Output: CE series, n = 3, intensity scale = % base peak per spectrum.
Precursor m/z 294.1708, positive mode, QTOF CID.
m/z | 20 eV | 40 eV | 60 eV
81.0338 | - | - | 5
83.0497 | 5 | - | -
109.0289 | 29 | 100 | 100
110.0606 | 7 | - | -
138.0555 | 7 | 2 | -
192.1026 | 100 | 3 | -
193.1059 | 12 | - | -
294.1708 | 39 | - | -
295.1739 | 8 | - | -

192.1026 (C11H14NO2+) rules the low-energy spectrum, and 109.0289 (C6H5O2+) rules the high-energy one.
Q: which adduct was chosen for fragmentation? [M+H]+
Peak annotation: 192.1026 C11H14NO2+; 109.0289 C6H5O2+
Which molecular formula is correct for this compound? C16H23NO4
Exam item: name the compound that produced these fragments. 1-(3-methylfuran-2-carbonyl)-4-[(oxolan-3-yl)methoxy]piperidine
Any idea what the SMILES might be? Cc1ccoc1C(=O)N1CCC(OCC2CCOC2)CC1
